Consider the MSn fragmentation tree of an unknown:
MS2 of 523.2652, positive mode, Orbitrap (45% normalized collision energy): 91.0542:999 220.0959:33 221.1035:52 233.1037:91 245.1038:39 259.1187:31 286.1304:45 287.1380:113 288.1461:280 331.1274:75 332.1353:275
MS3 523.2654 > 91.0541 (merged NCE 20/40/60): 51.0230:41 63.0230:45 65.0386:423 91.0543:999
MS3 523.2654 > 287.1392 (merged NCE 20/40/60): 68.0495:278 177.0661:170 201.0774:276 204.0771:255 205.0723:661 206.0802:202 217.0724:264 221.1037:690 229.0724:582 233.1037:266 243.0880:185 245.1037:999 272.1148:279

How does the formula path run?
C27H35N6O5+ -(C20H28N6O5)-> C7H7+
C27H35N6O5+ -(C11H16N4O2)-> C16H19N2O3+
Fragmented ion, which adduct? [M+H]+. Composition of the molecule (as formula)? C27H34N6O5. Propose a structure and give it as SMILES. COc1cc2nc(N3CCN(C(=O)OCc4ccccc4)C(C(=O)NC(C)(C)C)C3)nc(N)c2cc1OC.
